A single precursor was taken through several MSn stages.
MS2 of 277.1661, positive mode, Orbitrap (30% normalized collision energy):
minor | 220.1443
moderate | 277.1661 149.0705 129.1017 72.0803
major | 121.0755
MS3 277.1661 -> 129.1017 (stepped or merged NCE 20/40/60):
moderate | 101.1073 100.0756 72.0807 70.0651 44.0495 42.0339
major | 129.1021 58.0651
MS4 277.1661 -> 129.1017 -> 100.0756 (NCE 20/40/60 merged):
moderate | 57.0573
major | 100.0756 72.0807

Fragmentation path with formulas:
C14H21N4O2+ -(C8H8N2O)-> C6H13N2O+ -(CH3N)-> C5H10NO+
adduct: [M+H]+
formula: C14H20N4O2
smiles: CC1CN(C(=O)C2CCCc3[nH]ncc32)CC(=O)N1C
